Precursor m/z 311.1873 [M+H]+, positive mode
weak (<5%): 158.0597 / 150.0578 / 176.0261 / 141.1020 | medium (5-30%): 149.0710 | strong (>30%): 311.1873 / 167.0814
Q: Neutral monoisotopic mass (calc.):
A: 310.1794
Q: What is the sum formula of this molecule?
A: C18H22N4O
Q: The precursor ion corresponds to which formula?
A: C18H23N4O+
Q: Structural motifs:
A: amide, pyridine, piperidine, pyrazole
Q: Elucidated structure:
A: c1(C2CC2)cc(C(=O)N2CCC(c3ccccn3)CC2)nn1C
Q: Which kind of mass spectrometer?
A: Orbitrap ID-X
Q: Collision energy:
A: NCE 20
